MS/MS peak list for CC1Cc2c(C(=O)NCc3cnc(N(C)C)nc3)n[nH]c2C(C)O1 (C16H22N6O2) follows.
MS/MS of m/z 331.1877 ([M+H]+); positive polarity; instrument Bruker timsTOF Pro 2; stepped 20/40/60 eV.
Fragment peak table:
m/z	Rel. Int.	Annotation
95.061	0.03	C5H7N2+
107.062	0.03	C6H7N2+
109.077	0.06	C6H9N2+
119.061	0.03	C7H7N2+
122.072	0.04	C6H8N3+
124.088	0.10	C6H10N3+
135.057	0.06	C7H7N2O+
136.088	1.00	C7H10N3+
153.114	0.06	C7H13N4+
179.087	0.11
331.189	0.52	C16H23N6O2+
